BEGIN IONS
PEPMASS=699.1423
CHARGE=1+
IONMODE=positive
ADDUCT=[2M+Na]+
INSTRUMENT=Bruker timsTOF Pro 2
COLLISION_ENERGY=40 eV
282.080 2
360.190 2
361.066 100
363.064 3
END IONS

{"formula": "C15H18N2O3S2"}
